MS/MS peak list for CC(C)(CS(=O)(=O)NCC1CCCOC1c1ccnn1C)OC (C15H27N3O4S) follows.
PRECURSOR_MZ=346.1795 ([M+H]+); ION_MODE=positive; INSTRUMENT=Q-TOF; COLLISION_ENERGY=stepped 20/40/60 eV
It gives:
30-100%: 167.1186 [C9H15N2O+] / 314.1541 [C14H24N3O3S+] / 346.1802 [C15H28N3O4S+] | 5-30%: 179.1190 [C10H15N2O+] / 148.0434 [C5H10NO2S+] / 95.0616 [C5H7N2+] / 121.0769 [C7H9N2+] | 0-5%: 97.0654 [C6H9O+] / 149.1082 [C9H13N2+] / 122.0840 [C7H10N2+] / 84.0813 [C5H10N+] / 94.0655 [C6H8N+]
CCS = 177.8
